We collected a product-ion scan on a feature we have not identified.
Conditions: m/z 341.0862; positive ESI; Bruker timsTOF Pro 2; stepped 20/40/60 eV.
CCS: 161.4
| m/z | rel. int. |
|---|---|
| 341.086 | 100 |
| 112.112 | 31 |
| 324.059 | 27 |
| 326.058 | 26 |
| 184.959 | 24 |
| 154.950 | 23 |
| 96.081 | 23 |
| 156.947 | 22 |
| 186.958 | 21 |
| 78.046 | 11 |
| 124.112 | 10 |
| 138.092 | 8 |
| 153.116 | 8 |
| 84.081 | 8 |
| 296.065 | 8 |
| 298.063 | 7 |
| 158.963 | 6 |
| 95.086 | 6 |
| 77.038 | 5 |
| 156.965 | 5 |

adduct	[M+H]+
formula	C15H21BrN2O2
smiles	CC(N)C1CCCN(C(=O)COc2cccc(Br)c2)C1
name	1-[3-(1-aminoethyl)piperidin-1-yl]-2-(3-bromophenoxy)ethan-1-one
